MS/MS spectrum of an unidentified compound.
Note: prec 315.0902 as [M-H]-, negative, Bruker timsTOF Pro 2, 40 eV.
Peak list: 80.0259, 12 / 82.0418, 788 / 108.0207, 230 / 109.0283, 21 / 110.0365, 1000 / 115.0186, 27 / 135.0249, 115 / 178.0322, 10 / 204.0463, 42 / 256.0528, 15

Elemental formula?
C15H13FN4O3
Does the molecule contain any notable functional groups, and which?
amide, benzene ring, morpholine, furan, aryl fluoride
Q: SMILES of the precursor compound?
O=C(c1ccc(F)c2occc12)N1CCOCC1c1nc[nH]n1
